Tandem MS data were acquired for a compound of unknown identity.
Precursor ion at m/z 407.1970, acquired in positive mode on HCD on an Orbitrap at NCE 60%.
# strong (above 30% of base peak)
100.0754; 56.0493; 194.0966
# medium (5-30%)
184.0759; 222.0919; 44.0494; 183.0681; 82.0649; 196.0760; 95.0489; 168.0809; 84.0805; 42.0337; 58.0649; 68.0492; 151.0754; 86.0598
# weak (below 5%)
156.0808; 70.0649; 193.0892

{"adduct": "[M+H]+", "formula": "C24H26N2O4", "name": "carvedilol", "smiles": "COc1ccccc1OCCNCC(O)COc1cccc2[nH]c3ccccc3c12"}
